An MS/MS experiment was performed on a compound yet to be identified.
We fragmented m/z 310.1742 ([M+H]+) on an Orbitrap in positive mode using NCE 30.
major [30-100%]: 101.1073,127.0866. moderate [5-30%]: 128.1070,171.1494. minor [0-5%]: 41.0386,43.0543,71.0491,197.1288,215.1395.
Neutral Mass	309.1664
Precursor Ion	C13H23F3N3O2+
Fragments	171.1494 C9H19N2O+; 127.0866 C6H11N2O+; 101.1073 C5H13N2+
Formula	C13H22F3N3O2
Rdbe	3
Groups	amide, urea, trifluoromethyl
Smiles	CC(NC(=O)N1CCCN(C(=O)C(C)C)CC1)C(F)(F)F
